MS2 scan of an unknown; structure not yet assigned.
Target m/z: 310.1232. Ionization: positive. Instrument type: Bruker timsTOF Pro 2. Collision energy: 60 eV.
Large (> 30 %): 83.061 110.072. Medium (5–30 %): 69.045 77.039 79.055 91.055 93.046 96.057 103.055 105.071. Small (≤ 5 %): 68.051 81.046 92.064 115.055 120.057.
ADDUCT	[M+H]+
FORMULA	C14H19N3O3S
SMILES	COc1c(C)cc(S(=O)(=O)N(C)c2cnn(C)c2)cc1C
